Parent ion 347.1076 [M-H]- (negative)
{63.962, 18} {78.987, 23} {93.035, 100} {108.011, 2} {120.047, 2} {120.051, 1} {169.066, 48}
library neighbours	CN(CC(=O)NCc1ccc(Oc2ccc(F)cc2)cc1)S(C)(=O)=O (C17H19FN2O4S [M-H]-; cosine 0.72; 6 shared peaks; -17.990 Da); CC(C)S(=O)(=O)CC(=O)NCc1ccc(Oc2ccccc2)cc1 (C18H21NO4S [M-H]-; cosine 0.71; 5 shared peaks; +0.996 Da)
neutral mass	348.1144
candidate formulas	C17H20N2O4S (+1.4 ppm), C14H19ClF2N4O2 (-4.5 ppm), C13H26ClFO5S (-7.1 ppm); 92 CHNOPSFCl formulas within 10 ppm
formula	C17H20N2O4S
precursor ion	C17H19N2O4S-
groups	amide; sulfonamide; benzene ring
smiles	CN(CC(=O)NCc1ccc(Oc2ccccc2)cc1)S(C)(=O)=O
instrument	Bruker timsTOF Pro 2
collision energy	60 eV
ccs	189.2
